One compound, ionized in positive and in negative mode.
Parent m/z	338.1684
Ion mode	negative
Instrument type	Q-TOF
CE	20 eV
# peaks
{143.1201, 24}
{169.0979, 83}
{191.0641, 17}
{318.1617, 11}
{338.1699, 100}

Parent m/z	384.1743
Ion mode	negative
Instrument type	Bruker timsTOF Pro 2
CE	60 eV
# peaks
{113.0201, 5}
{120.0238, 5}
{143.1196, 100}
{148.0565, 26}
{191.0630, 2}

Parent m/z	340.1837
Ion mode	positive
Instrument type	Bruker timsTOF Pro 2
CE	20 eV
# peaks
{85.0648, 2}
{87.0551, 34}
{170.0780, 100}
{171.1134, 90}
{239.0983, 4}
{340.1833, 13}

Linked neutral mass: 339.1757 from 338.1684 as [M-H]-, 339.1761 from 384.1743 as [M+HCOO]-, 339.1764 from 340.1837 as [M+H]+
1. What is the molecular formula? C17H23F2N3O2
2. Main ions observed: from the [M-H]- precursor, 318.1617 C17H21FN3O2-, 169.0979 C8H13N2O2-, 143.1201 C7H15N2O-
3. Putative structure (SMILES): CC(C)(C)C(=O)NCCNC(=O)N1CCc2c(F)ccc(F)c2C1
